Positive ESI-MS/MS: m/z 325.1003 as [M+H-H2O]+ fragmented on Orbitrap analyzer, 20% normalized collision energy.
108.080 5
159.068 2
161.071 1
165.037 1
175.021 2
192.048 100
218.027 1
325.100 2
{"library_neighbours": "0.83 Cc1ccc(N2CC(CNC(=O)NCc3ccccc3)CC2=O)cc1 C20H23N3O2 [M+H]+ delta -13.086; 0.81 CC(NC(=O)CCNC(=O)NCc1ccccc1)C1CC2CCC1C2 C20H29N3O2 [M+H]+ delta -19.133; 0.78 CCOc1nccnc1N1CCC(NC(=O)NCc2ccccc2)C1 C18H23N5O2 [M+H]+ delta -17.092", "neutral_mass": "342.1038", "candidate_formulas": "C18H18N2O3S (-0.7 ppm), C11H15FN8O2S (+3.9 ppm), C18H21ClF2S (+4.5 ppm); 44 CHNOPSFCl formulas within 5 ppm", "formula": "C18H18N2O3S", "fragments": "192.048 C10H10NOS+; 108.080 C7H10N+", "groups": "alcohol; urea; benzene ring; furan; thiophene", "smiles": "c1ccc(C)c(NC(=O)NCC(O)c2ccc(-c3ccco3)s2)c1"}
